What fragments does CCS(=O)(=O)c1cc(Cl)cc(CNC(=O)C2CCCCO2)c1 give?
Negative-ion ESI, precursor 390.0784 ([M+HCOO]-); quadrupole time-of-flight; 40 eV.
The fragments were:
128.071: 7% [C6H10NO2-], 196.044: 28% [C9H10NO2S-], 202.994: 35% [C8H8ClO2S-], 203.017: 5%, 215.094: 13%, 231.093: 4%,
308.095: 35% [C15H18NO4S-], 344.073: 100% [C15H19ClNO4S-]
